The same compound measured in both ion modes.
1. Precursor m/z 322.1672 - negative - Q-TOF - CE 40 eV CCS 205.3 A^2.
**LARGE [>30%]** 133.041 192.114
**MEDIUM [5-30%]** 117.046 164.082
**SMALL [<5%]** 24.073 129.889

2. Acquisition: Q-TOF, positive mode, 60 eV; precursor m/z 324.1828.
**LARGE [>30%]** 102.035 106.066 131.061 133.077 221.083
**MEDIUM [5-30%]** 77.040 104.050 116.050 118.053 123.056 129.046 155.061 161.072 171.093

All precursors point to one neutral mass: 323.1745 from 322.1672 as [M-H]-; 323.1755 from 324.1828 as [M+H]+.
- MolecularFormula: C18H21N5O
- Identify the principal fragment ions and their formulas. from the [M+H]+ precursor, 221.083 C13H9N4+; 133.077 C8H9N2+; 131.061 C8H7N2+; 106.066 C7H8N+; 102.035 C7H4N+
- Output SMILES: CN(C)C(=O)c1c[nH]nc1C1CCCN(c2ccc(C#N)cc2)C1
